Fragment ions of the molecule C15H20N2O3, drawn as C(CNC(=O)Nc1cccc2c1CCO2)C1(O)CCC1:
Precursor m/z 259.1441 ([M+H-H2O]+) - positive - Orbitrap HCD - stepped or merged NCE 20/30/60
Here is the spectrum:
peak 79.0543 / 18, peak 81.0699 / 12, peak 91.0545 / 7, peak 98.0963 / 8, peak 174.0551 / 7, peak 191.0816 / 100, peak 259.1442 / 79
